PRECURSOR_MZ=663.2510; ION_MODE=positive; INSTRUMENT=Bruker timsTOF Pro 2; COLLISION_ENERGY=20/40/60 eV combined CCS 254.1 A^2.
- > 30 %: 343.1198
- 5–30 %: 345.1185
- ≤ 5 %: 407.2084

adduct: [2M+Na]+
neutral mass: 320.1307
formula: C15H20N4O2S
fragments: 343.1198 C15H20N4NaO2S+
rdbe: 8
